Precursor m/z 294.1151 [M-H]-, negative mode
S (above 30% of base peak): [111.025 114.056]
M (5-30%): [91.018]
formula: C15H18FNO4
fragments: 114.056 C5H8NO2-; 111.025 C6H4FO-; 91.018 C6H3O-
smiles: O=C(O)C1CCCN1C(=O)CCCOc1ccccc1F
instrument: Bruker timsTOF Pro 2
collision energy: 60 eV
ccs: 246.7
